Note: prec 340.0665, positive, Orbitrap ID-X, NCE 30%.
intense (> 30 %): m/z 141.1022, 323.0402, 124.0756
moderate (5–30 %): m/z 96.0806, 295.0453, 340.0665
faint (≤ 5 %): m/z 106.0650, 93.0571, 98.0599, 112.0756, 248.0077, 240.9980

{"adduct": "[M+H]+", "neutral_mass": "339.0582", "formula": "C14H18BrN3O2", "fragments": "323.0402 C14H16BrN2O2+; 295.0453 C13H16BrN2O+; 141.1022 C7H13N2O+; 124.0756 C7H10NO+; 106.0650 C7H8N+; 96.0806 C6H10N+", "neutral_losses": "H3N (ammonia) to 323.0402, CH3NO (formamide (or NH3 + CO)) to 295.0453", "rdbe": "7", "smiles": "NC(=O)C1CCN(CC(=O)Nc2ccc(Br)cc2)CC1"}
